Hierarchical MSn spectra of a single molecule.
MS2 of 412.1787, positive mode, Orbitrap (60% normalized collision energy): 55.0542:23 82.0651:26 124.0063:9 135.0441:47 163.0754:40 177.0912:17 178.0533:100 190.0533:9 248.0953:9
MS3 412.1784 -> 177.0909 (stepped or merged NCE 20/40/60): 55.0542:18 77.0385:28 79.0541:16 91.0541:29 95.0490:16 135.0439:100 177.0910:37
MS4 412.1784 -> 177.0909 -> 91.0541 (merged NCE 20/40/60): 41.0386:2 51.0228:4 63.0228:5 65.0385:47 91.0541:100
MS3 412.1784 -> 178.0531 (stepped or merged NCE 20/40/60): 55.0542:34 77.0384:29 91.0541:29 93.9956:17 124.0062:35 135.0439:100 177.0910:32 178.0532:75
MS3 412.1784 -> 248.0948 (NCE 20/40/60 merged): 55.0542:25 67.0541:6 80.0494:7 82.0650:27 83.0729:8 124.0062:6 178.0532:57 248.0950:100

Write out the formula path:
C20H30NO6S+ -(C9H17NO4S)-> C11H13O2+ -(C4H6O2)-> C7H7+
C20H30NO6S+ -(C14H18O3)-> C6H12NO3S+
C20H30NO6S+ -(C10H12O2)-> C10H18NO4S+
Which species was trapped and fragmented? [M+H]+. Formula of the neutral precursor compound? C20H29NO6S. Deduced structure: COC(=O)C1CCN(S(=O)(=O)CCCOc2cccc3c2OC(C)(C)C3)CC1.
